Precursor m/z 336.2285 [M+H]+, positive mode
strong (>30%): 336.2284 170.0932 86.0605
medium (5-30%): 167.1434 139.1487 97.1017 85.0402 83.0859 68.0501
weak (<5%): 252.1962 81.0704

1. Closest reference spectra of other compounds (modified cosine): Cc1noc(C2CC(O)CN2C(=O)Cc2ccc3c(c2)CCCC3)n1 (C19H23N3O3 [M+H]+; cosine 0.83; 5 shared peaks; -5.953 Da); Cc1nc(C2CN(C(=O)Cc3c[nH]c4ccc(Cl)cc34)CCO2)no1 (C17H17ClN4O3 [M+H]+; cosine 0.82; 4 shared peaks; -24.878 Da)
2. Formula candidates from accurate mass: C18H29N3O3 (+1.0 ppm), C11H26FN9O2 (+5.6 ppm), C16H28F3N3O (+8.3 ppm); 16 CHNOPSFCl formulas within 10 ppm
3. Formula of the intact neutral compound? C18H29N3O3
4. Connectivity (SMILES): CCCCC1CCC(C(=O)N2CC(O)CC2c2nnc(C)o2)CC1
5. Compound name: (3R,5R)-1-(4-butylcyclohexanecarbonyl)-5-(5-methyl-1,3,4-oxadiazol-2-yl)pyrrolidin-3-ol
6. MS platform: Bruker timsTOF Pro 2
7. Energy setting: 20 eV
8. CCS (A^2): 190.2
